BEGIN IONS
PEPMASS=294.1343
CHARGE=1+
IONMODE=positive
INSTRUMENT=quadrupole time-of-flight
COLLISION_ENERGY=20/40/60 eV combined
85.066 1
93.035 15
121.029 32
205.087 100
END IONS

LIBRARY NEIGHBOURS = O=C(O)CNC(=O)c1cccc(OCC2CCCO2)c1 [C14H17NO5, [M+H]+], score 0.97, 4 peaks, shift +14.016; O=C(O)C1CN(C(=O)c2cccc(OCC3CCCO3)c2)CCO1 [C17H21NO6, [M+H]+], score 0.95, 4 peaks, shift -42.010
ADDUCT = [M+H]+
FORMULA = C15H19NO5
RDBE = 7
SMILES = CC(NC(=O)c1cccc(OCC2CCCO2)c1)C(=O)O
